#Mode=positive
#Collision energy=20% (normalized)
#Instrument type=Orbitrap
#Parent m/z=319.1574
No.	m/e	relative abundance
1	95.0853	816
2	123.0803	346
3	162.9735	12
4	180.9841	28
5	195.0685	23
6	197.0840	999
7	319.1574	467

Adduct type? [M+H]+
Elemental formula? C18H23ClN2O
Output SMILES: O=C(C1CC2CCC1C2)N1CCN(c2cccc(Cl)c2)CC1
Molecule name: 1-(bicyclo[2.2.1]hept-2-ylcarbonyl)-4-(3-chlorophenyl)piperazine
